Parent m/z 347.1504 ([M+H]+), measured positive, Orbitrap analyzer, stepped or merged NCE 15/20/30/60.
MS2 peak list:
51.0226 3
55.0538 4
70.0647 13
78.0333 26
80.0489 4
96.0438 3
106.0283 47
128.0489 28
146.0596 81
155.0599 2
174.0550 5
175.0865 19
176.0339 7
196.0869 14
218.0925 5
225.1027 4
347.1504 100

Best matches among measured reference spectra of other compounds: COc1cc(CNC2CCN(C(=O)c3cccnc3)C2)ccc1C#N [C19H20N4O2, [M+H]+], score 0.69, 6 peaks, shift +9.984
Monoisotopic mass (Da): 346.1430
Which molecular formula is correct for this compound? C20H18N4O2
Assign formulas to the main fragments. 175.0865 C10H11N2O+, 146.0596 C9H8NO+, 128.0489 C9H6N+, 106.0283 C6H4NO+, 78.0333 C5H4N+
Precursor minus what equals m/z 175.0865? C10H8N2O
Fingerprint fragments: 70.0647 = pyrrolinium (proline/pyrrolidine immonium)
Connectivity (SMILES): O=C(NC1CCN(C(=O)c2ccncc2)C1)c1ccc2ccccc2n1
